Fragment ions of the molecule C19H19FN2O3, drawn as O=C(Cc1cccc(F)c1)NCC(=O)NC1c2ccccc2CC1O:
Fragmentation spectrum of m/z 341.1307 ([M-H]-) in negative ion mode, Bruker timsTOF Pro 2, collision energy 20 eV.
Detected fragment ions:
135.025 42
146.061 34
177.103 61
187.089 448
192.047 51
203.083 80
205.098 999
213.067 27
231.077 64
313.137 49
323.120 319
341.131 297
